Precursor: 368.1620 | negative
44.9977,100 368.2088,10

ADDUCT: [M+HCOO]-
FORMULA: C19H21N3O2
PRECURSOR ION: C20H22N3O4-
SMILES: NC(=O)c1cc(NC2CCCN(c3ccccc3)C2=O)ccc1C
INSTRUMENT: Orbitrap ID-X
COLLISION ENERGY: merged NCE 15/20/60
